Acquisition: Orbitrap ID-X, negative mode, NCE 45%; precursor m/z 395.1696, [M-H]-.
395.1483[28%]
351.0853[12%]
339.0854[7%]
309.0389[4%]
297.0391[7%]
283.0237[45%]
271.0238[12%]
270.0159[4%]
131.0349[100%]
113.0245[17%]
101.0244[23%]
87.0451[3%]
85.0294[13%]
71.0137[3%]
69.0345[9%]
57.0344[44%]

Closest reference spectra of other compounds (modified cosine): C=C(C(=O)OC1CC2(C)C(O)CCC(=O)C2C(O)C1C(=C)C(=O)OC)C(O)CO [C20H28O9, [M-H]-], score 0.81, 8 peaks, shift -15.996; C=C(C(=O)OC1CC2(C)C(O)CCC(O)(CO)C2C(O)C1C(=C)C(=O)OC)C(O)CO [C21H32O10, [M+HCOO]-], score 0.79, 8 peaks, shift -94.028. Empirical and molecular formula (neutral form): C20H28O8.
